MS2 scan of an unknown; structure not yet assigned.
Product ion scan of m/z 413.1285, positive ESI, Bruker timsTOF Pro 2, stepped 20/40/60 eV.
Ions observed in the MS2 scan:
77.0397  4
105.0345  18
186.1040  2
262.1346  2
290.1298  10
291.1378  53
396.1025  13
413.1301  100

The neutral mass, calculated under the [M+H]+ assumption, is 413.1285 - 1.0073 = 412.1212 Da.
Tolerance 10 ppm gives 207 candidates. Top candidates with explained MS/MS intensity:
C13H20N10O2S2 0.0 ppm, 100%
C20H17F5N2O2 +0.5 ppm, 100%
C18H14F2N8O2 +1.1 ppm, 100%
C21H16N8S -1.6 ppm, 100%
C20H20N4O4S +1.7 ppm, 100%
The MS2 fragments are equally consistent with C20H20N4O4S and with C21H16N8S; C20H20N4O4S is the formula (+1.7 ppm, RDBE 13).
The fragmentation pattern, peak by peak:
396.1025 C20H18N3O4S+, loss of ammonia (H3N)
290.1298 C18H16N3O+, loss of C2H5NO3S
105.0345 C7H5O+, loss of C13H16N4O3S; benzoyl
77.0397 C6H5+, loss of C14H16N4O4S; phenyl
Annotated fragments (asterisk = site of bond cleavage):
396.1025 *C(=O)CS(=O)(=O)c1ccc(C(=O)Nc2cccc(-n3nc(C)cc3C)c2)cc1
290.1298 *c1ccc(C(=O)Nc2cccc(-n3nc(C)cc3C)c2)cc1
105.0345 *C(=O)c1ccc(*)cc1
The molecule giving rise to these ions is Cc1cc(C)n(-c2cccc(NC(=O)c3ccc(S(=O)(=O)CC(N)=O)cc3)c2)n1 (C20H20N4O4S).
